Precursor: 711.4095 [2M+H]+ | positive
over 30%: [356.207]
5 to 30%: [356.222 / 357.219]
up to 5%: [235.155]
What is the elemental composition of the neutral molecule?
C19H25N5O2
Which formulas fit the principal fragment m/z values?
356.207 C19H26N5O2+, 235.155 C12H19N4O+
What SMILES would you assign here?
CCc1[nH]ccc1C(=O)N1CCC(c2cc(O)nc(N3CCCC3)n2)C1
Instrument:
Bruker timsTOF Pro 2
CE:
20 eV
Collision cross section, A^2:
268.4
